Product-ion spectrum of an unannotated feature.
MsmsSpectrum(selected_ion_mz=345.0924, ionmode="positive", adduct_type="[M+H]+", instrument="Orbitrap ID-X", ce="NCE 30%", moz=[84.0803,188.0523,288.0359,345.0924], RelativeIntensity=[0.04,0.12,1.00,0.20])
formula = C17H17ClN4S
smiles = CN1CCN(c2ncnc3scc(-c4ccccc4Cl)c23)CC1
